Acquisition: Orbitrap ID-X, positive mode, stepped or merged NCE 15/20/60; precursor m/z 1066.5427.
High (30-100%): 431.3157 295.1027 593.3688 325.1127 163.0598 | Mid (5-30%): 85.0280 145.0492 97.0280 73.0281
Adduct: [M+NH4]+
Formula: C50H80O23
Rdbe: 11
Class: Lipids and lipid-like molecules / Steroids and steroid derivatives
Np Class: Terpenoids; Steroids; Spirostane steroids
Name: Terrestrosin D
Smiles: CC1CCC2(OC1)OC1CC3C4CCC5CC(OC6OC(CO)C(OC7OC(CO)C(O)C(OC8OCC(O)C(O)C8O)C7OC7OC(CO)C(O)C(O)C7O)C(O)C6O)CCC5(C)C4CC(=O)C3(C)C1C2C
